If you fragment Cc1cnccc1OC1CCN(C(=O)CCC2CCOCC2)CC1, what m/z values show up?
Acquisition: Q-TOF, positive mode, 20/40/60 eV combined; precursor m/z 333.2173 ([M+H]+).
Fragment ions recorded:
abundant [30-100%] | 110.061 [C6H8NO+]
less abundant [5-30%] | 84.081 [C5H10N+], 95.086 [C7H11+], 141.092 [C8H13O2+], 224.165 [C13H22NO2+], 250.145, 333.218 [C19H29N2O3+]
low abundance [0-5%] | 123.081 [C8H11O+]
CCS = 188.8
